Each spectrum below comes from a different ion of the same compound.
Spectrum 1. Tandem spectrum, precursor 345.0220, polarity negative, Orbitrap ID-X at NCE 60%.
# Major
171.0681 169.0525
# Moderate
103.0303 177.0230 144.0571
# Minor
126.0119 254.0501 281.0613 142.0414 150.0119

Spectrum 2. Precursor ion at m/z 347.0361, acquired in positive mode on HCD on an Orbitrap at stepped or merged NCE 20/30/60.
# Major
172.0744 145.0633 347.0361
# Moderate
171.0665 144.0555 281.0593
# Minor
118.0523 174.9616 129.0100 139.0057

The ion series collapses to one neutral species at 346.0293 from 345.0220 as [M-H]-, 346.0288 from 347.0361 as [M+H]+.
{"formula": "C15H11ClN4O2S", "fragments": "from the [M+H]+ precursor, 174.9616 C6H4ClO2S+, 172.0744 C9H8N4+, 171.0665 C9H7N4+", "smiles": "O=S(=O)(Nc1ccc(-c2cncnc2)cn1)c1cccc(Cl)c1"}
